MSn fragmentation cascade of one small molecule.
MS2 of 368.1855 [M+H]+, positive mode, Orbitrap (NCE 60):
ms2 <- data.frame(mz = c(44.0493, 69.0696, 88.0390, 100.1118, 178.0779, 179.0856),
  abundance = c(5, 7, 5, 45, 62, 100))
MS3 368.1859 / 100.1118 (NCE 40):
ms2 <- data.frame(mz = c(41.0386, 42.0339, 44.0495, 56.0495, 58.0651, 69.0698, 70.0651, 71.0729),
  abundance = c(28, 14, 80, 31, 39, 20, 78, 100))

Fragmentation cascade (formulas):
C22H26NO4+, minus C16H12O4 gives C6H14N+
1. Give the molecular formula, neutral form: C22H25NO4
2. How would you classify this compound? Carboxylic acids and derivatives / Amino acids, peptides, and analogues
3. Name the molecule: Fmoc-N-Me-Ile-OH
4. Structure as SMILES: CCC(C)C(C(=O)O)N(C)C(=O)OCC1c2ccccc2-c2ccccc21
